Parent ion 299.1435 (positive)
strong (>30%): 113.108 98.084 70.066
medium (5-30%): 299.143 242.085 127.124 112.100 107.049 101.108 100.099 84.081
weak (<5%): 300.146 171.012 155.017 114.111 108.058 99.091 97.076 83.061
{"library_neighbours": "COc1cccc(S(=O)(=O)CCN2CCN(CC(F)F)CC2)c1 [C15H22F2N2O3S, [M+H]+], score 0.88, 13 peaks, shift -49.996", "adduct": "[M+H]+", "neutral_mass": "298.1351", "formula": "C14H22N2O3S", "fragments": "242.085 C11H16NO3S+; 127.124 C7H15N2+; 113.108 C6H13N2+; 107.049 C7H7O+; 101.108 C5H13N2+; 98.084 C5H10N2+; 84.081 C5H10N+; 70.066 C4H8N+", "smiles": "COc1cccc(S(=O)(=O)CCN2CCN(C)CC2)c1", "instrument": "Bruker timsTOF Pro 2", "collision_energy": "40 eV", "ccs": "167.9"}
